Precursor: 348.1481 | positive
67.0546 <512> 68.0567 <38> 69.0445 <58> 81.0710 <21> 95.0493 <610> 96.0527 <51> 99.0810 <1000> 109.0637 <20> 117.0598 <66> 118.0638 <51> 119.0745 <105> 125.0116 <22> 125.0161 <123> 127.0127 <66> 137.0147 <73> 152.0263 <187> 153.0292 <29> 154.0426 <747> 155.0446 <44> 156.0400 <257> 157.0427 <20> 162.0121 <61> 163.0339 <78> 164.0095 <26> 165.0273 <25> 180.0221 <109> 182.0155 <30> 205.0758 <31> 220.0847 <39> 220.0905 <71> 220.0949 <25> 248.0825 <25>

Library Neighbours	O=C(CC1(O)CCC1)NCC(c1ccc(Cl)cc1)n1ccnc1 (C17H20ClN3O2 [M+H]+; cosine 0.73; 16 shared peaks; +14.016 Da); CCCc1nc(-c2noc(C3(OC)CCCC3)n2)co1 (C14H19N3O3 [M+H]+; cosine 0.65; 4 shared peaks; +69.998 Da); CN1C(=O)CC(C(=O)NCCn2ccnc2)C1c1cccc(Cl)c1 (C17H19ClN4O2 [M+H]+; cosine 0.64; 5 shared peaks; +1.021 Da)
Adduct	[M+H]+
Neutral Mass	347.1401
Formula	C18H22ClN3O2
Smiles	COC1(C(=O)NCC(c2ccc(Cl)cc2)n2ccnc2)CCCC1
Instrument	Bruker timsTOF Pro 2
Collision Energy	40 eV
Ccs	187.0
